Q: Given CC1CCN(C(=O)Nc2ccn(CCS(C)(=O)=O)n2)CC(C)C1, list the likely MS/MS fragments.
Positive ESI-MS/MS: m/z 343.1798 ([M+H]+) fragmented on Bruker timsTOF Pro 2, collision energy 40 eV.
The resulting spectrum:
Strong: 107.017 [C3H7O2S+] / 110.035 [C4H4N3O+] / 128.144 [C8H18N+] / 216.044. Medium: 109.027 / 136.051 [C6H6N3O+] / 154.123 [C9H16NO+]. Weak: 69.071 [C5H9+] / 81.001 [CH5O2S+] / 83.086 [C6H11+] / 126.128 [C8H16N+] / 325.170 [C15H25N4O2S+].
CCS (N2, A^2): 182.0
